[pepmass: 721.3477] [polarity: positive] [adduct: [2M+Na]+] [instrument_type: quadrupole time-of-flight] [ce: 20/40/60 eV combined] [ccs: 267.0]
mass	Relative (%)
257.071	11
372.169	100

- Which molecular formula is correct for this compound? C21H23N3O2
- Any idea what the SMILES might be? N#Cc1ccccc1-c1ccc(CNC(=O)N2CCC(CO)CC2)cc1
- Name: N-({2'-cyano-[1,1'-biphenyl]-4-yl}methyl)-4-(hydroxymethyl)piperidine-1-carboxamide
